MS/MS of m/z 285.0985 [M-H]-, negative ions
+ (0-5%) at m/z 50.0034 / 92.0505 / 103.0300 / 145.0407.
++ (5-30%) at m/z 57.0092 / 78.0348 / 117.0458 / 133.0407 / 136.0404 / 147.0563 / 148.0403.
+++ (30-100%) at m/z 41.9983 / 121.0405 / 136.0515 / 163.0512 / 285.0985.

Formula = C14H14N4O3
Fragments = 163.0512 C8H7N2O2-; 121.0405 C6H5N2O-; 41.9983 CNO-
Smiles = Cc1ncc(CO)c(C=NNC(=O)c2ccncc2)c1O
Name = Pyridoxal isonicotinoyl hydrazone
Instrument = Orbitrap ID-X, MSn scans merged into one pseudo-MS2
Collision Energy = NCE 20/30/40/60 merged
